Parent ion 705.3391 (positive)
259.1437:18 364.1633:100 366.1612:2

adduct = [2M+Na]+
formula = C19H23N3O3
fragments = 364.1633 C19H23N3NaO3+, 259.1437 C15H19N2O2+
smiles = c12ccccc1OC(C(=O)N1CCCCC1)CN2Cc1cc(C)on1
instrument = Bruker timsTOF Pro 2
collision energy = 40 eV
ccs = 250.6
